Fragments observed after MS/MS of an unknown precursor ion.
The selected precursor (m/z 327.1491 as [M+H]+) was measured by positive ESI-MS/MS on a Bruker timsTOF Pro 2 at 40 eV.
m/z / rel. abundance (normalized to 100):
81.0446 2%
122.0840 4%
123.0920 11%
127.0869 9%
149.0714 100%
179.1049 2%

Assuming [M+H]+, what neutral mass results? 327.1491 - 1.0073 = 326.1418 Da.
44 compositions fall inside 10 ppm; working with C14H22N4O3S (+1.7 ppm; RDBE 6).
Fragment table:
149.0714 C8H9N2O+, loss of C6H14N2O2S
127.0869 C6H11N2O+, loss of C8H12N2O2S
123.0920 C7H11N2+, loss of C7H12N2O3S
122.0840 C7H10N2+, loss of C7H13N2O3S
Interpreted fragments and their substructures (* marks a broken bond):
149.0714 *C(=O)c1cnn2c1CCCC2
127.0869 *C(=O)NCC1CCCN1*
123.0920 *c1cnn2c1CCCC2
122.0840 *c1cnn2c1CCCC2
Answer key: N-{[(2R)-1-methanesulfonylpyrrolidin-2-yl]methyl}-4H,5H,6H,7H-pyrazolo[1,5-a]pyridine-3-carboxamide (C14H22N4O3S); SMILES CS(=O)(=O)N1CCCC1CNC(=O)c1cnn2c1CCCC2
